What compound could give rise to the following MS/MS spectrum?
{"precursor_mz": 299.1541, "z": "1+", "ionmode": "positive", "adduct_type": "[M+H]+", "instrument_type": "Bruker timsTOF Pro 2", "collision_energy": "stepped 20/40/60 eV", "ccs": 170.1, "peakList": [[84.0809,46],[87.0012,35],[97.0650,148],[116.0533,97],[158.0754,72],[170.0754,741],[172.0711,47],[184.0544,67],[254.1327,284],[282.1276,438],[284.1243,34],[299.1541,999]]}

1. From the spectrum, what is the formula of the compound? C13H22N4O2S
2. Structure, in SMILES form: C(C)(C)(C)c1nsc(NCC2(C(N)=O)CCOCC2)n1
